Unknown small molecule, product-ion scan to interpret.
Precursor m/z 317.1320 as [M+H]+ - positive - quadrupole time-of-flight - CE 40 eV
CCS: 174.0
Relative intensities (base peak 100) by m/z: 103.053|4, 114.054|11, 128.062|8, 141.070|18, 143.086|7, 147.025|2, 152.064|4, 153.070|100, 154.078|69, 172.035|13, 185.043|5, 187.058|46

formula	C17H20N2O2S
smiles	c1ccccc1CC(NC(=O)CCNC(C)=O)c1cccs1
